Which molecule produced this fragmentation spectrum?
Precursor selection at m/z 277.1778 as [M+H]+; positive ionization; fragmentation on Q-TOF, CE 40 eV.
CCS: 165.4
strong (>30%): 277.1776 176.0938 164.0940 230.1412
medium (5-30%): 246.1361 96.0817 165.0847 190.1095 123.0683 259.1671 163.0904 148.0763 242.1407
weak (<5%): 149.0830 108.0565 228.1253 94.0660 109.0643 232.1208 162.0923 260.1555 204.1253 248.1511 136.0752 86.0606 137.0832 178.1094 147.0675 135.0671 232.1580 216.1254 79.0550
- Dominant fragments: 230.1412 C12H16N5+, 176.0938 C8H10N5+, 164.0940 C7H10N5+
- Assign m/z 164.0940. C7H10N5+
- Mass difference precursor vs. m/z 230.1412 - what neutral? CH5NO
- Empirical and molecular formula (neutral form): C13H20N6O
- How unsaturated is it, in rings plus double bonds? 7
- What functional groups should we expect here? alcohol, primary amine, aniline nitrogen, piperidine, pyrimidine
- Elucidated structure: Cc1cc(N2CCC(O)(CN)CC2)n2nc(C)nc2n1
